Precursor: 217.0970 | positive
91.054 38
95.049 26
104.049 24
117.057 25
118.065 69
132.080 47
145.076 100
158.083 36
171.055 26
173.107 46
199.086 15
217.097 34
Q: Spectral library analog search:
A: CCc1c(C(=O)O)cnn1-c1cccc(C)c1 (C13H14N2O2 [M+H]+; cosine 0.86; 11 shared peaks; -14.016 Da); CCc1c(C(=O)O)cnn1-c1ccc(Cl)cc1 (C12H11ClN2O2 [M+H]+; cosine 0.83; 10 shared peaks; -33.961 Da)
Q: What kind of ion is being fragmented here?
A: [M+H]+
Q: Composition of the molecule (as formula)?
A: C12H12N2O2
Q: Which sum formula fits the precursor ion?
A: C12H13N2O2+
Q: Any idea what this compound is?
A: 5-ethyl-1-phenyl-1H-pyrazole-4-carboxylic acid
Q: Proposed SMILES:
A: CCc1c(C(=O)O)cnn1-c1ccccc1
Q: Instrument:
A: Orbitrap ID-X
Q: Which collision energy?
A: 45% (normalized)
